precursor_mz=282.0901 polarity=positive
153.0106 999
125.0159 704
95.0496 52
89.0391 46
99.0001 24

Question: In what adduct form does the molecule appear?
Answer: [M+H]+
Question: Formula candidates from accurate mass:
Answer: C10H17FNO5P (0.0 ppm), C13H8FN7 (+1.1 ppm), C14H16ClNO3 (+3.4 ppm), C15H11N3O3 (+9.9 ppm); 34 CHNOPSFCl formulas within 10 ppm
Question: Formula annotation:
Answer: C14H16ClNO3
Question: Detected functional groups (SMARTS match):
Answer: carboxylic acid, amide, benzene ring, aryl chloride
Question: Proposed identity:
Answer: rac-(1R,2S)-2-(4-chloro-2-methylbenzamido)cyclopentane-1-carboxylic acid
Question: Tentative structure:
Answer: Cc1cc(Cl)ccc1C(=O)NC1CCCC1C(=O)O
Question: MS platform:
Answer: Bruker timsTOF Pro 2
Question: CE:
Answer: 40 eV
Question: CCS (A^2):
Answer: 163.7
